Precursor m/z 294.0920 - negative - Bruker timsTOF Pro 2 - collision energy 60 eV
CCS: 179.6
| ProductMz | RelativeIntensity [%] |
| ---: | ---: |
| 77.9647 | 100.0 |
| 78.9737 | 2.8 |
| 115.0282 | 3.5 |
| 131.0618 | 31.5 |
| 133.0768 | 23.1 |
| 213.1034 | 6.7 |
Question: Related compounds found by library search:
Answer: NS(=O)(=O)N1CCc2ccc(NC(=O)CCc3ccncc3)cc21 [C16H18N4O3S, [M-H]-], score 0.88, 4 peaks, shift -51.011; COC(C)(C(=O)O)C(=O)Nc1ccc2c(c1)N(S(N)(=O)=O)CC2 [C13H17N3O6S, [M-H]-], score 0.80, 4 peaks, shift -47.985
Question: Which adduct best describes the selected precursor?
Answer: [M-H]-
Question: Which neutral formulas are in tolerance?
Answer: C11H11F2N7O (-0.1 ppm), C13H17N3O3S (+0.7 ppm), C10H15F6NO2 (-4.8 ppm), C14H18NO4P (+6.5 ppm); 36 CHNOPSFCl formulas within 10 ppm
Question: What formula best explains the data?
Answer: C13H17N3O3S
Question: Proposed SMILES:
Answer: c12cc(NC(=O)C3CC3C)ccc1CCN2S(N)(=O)=O
